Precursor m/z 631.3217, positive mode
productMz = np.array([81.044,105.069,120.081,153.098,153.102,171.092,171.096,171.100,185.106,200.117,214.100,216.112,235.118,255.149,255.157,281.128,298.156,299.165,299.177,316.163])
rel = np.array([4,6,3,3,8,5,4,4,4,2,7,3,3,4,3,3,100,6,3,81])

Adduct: [2M+H]+
Neutral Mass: 315.1583
Formula: C17H21N3O3
Smiles: O=C(NCc1cccc(CO)c1)C1CCCOC1c1cn[nH]c1
Instrument: Bruker timsTOF Pro 2
Collision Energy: stepped 20/40/60 eV
Ccs: 238.8
